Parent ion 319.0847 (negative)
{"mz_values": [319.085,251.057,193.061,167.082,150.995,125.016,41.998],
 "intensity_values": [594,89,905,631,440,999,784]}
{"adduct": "[M-H]-", "neutral_mass": "320.0928", "formula": "C16H17ClN2O3", "diagnostic_ions": "41.998 = cyanate", "smiles": "c1cc(Cl)ccc1CC(=O)NCCCNC(=O)c1ccco1", "instrument": "Orbitrap ID-X", "collision_energy": "20% (normalized)"}
